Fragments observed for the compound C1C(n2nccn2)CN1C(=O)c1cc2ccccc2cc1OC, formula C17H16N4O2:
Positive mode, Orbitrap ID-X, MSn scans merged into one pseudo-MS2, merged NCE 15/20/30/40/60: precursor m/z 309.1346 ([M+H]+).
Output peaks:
n m/z I
1 185.0597 999
2 155.0603 354
3 145.0647 297
4 127.0542 229
5 142.0413 211
6 114.0464 157
7 309.1347 93
8 129.0697 73
